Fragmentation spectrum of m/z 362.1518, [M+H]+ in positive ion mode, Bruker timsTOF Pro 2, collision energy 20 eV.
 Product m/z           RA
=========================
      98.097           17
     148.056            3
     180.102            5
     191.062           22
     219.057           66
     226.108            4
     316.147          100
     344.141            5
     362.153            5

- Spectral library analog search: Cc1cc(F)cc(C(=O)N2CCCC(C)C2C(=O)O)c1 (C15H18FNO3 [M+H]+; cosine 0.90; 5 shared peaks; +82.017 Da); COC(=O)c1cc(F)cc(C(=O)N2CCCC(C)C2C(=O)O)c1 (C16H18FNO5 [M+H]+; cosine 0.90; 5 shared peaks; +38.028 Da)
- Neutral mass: 361.1438
- Which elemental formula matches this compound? C18H20FN3O4
- Fragment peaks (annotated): 316.147 C17H19FN3O2+, 219.057 C11H8FN2O2+, 191.062 C10H8FN2O+, 180.102 C10H14NO2+, 98.097 C6H12N+
- Can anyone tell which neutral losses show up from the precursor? CH2O2 (formic acid (or H2O + CO)) to 316.147
- Resolved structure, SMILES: O=C(CCc1nc(-c2ccc(F)cc2)no1)NC1(C(=O)O)CCCCC1
- Substance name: 1-{3-[3-(4-fluorophenyl)-1,2,4-oxadiazol-5-yl]propanamido}cyclohexane-1-carboxylic acid
